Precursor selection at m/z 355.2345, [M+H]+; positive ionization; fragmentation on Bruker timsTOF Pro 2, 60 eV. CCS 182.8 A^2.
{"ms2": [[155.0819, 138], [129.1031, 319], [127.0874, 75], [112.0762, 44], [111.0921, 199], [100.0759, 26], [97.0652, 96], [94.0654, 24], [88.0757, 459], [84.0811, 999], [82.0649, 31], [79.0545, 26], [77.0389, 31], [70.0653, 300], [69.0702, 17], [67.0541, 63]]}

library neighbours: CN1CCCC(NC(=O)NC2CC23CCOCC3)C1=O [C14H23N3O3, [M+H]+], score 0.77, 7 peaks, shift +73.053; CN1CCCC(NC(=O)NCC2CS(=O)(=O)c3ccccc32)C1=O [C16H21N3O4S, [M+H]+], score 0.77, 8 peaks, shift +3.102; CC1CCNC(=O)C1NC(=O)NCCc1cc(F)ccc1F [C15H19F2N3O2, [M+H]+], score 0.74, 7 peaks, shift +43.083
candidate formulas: C17H30N4O4 (+1.5 ppm), C15H27FN8O (-5.5 ppm), C17H33ClF2N2O (+6.4 ppm), C14H34N4O4S (-8.1 ppm), C15H29F3N4O2 (+8.4 ppm); 29 CHNOPSFCl formulas within 10 ppm
formula: C17H30N4O4
diagnostic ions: 84.0811 = tetrahydropyridinium (piperidine type)
smiles: CN1CCCC(NC(=O)NCC2(N3CCOCC3)CCOCC2)C1=O
name: 3-(1-methyl-2-oxopiperidin-3-yl)-1-{[4-(morpholin-4-yl)oxan-4-yl]methyl}urea
